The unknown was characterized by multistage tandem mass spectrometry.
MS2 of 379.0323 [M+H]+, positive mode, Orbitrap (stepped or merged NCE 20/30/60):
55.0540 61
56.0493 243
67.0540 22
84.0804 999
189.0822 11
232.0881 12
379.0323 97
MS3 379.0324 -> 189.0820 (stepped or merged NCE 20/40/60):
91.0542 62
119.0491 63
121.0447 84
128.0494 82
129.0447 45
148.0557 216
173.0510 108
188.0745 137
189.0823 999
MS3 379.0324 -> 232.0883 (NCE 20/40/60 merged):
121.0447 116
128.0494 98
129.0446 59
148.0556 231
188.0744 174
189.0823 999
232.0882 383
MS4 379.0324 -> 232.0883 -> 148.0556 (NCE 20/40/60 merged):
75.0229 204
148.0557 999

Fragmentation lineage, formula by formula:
C13H20BrN2O4S+ -(C4H4BrO)-> C9H16N2O3S+
1. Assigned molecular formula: C13H19BrN2O4S
2. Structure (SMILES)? COc1cc(S(=O)(=O)NC2CCCNC2)c(OC)cc1Br
